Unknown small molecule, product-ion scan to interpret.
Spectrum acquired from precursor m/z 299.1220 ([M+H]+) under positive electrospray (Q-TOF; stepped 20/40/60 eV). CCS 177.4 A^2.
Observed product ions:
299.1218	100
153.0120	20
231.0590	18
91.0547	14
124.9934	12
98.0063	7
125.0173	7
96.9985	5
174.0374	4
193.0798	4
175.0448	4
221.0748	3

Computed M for [M+H]+: 299.1220 - 1.0073 = 298.1147
The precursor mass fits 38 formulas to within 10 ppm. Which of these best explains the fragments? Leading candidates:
C14H19FN2O2S -1.4 ppm, 81%
C9H20ClFN6S +1.5 ppm, 78%
C17H18N2OS +2.5 ppm, 100%
C7H16F2N8OS +3.8 ppm, 79%
Consensus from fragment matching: C17H18N2OS (+2.5 ppm error, RDBE 10).
The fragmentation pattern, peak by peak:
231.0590 C12H11N2OS+, loss of C5H8
153.0120 C6H5N2OS+, loss of C11H14
124.9934 C5H3NOS+, loss of C12H16N
98.0063 C4H4NS+, loss of C13H15NO
91.0547 C7H7+, loss of C10H12N2OS; benzyl/tropylium
The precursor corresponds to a C17H18N2OS species with structure C(=O)(c1cnc(Cc2ccccc2)s1)N1CC(C2CC2)C1.
